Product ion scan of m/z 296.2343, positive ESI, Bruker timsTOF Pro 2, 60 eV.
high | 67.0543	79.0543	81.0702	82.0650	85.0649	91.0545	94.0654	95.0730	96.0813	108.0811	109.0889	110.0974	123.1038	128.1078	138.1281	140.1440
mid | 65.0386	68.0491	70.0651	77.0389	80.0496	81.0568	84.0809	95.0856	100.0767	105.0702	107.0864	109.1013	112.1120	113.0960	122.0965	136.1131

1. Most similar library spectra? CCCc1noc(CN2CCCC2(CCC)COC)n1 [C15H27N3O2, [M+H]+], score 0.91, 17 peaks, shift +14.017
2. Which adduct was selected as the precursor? [M+H]+
3. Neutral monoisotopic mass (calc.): 295.2260
4. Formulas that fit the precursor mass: C9H29N9S (+1.2 ppm), C16H29N3O2 (+3.5 ppm), C11H30ClN7 (+6.4 ppm), C11H27F2N7 (-8.7 ppm), C9H26FN9O (+8.8 ppm); 6 CHNOPSFCl formulas within 10 ppm
5. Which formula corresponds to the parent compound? C16H29N3O2
6. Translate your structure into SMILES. CCCC1(COC)CCCN1Cc1nc(CC(C)C)no1
